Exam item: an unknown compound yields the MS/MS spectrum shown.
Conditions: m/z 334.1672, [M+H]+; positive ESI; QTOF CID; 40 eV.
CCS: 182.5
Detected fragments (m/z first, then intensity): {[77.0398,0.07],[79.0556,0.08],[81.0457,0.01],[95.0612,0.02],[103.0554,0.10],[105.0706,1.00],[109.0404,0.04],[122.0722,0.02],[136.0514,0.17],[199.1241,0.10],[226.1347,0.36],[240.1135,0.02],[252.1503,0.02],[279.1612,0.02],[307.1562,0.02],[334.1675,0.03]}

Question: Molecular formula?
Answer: C19H19N5O
Question: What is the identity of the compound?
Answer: 4-[1-(2-phenylethyl)-1H,4H,5H,6H,7H-imidazo[4,5-c]pyridine-5-carbonyl]pyridazine
Question: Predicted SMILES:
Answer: O=C(c1ccnnc1)N1CCc2c(ncn2CCc2ccccc2)C1
